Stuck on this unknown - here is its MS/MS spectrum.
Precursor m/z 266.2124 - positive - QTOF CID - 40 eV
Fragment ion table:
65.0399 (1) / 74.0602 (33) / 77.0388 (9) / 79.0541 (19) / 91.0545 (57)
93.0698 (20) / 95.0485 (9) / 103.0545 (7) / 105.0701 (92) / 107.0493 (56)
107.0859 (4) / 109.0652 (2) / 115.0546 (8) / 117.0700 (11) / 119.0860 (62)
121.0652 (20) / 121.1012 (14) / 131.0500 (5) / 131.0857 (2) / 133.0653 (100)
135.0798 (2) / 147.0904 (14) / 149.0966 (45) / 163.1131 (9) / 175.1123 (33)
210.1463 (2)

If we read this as [M+H]+, the neutral should be 266.2124 - 1.0073 = 265.2051 Da.
How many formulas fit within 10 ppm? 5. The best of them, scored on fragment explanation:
C13H28FNO3 -0.7 ppm, 7%
C16H27NO2 +3.6 ppm, 68%
C11H28ClN5 +6.8 ppm, 29%
C9H24FN7O +9.4 ppm, 18%
Preferred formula C16H27NO2 -- +3.6 ppm, RDBE 4, strongest fragment support.
Explained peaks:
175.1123 C12H15O+, loss of C4H13NO
149.0966 C10H13O+, loss of C6H15NO
133.0653 C9H9O+, loss of C7H19NO
119.0860 C9H11+, loss of C7H17NO2
107.0493 C7H7O+, loss of C9H21NO
105.0701 C8H9+, loss of C8H19NO2
91.0545 C7H7+, loss of C9H21NO2; benzyl/tropylium
Fragment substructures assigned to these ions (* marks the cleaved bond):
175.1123 *CC(*)COc1ccc(C(C)C)cc1
149.0966 *COc1ccc(C(C)C)cc1
133.0653 *Oc1ccc(C(C)C)cc1
119.0860 *c1ccc(C(C)C)cc1
Answer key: 1-(tert-butylamino)-3-[4-(propan-2-yl)phenoxy]propan-2-ol (C16H27NO2); SMILES CC(C)c1ccc(OCC(O)CNC(C)(C)C)cc1
